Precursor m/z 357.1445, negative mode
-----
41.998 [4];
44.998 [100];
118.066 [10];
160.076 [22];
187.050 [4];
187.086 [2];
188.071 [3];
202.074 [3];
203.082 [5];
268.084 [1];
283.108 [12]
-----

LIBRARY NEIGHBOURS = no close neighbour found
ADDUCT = [M+HCOO]-
CANDIDATE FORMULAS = C14H24F3O2P (-1.0 ppm), C11H25FN4OS2 (+2.9 ppm), C18H20N2O3 (-3.5 ppm), C12H25ClN2O5 (+3.5 ppm), C16H19F3N2O (+4.3 ppm); 18 CHNOPSFCl formulas within 5 ppm
FORMULA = C18H20N2O3
FRAGMENTS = 283.108 C16H15N2O3-, 203.082 C11H11N2O2-, 188.071 C11H10NO2-, 187.050 C10H7N2O2-, 160.076 C10H10NO-, 118.066 C8H8N-, 41.998 CNO-
GROUPS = amide, benzene ring, furan
SMILES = CC(=O)Nc1ccc(C2(C(=O)NCc3ccco3)CCC2)cc1
NAME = 1-(4-ACETAMIDOPHENYL)-N-[(FURAN-2-YL)METHYL]CYCLOBUTANE-1-CARBOXAMIDE
INSTRUMENT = Orbitrap ID-X
COLLISION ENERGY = 60% (normalized)
